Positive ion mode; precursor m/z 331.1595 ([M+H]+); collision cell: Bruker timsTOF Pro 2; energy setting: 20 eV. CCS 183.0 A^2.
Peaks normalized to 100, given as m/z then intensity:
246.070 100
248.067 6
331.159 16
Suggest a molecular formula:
C17H22N4OS
Determine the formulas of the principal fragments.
246.070 C12H12N3OS+
SMILES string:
Cc1ccc(-n2cnnc2SCC(=O)N2CCCCC2)cc1C
